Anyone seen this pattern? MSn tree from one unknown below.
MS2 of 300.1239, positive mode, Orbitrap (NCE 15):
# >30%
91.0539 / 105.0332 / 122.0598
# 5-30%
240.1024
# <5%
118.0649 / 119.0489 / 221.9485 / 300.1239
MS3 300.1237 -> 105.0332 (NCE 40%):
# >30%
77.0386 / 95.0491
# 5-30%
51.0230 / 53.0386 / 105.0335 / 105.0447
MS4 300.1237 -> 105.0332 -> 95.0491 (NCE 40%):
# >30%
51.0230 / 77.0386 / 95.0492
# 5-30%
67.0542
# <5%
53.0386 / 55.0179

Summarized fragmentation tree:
C17H18NO4+ -(C10H13NO3)-> C7H5O+
Question: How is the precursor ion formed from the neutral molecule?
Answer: [M+H]+
Question: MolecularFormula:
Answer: C17H17NO4
Question: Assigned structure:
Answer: COC(=O)C(O)C(NC(=O)c1ccccc1)c1ccccc1
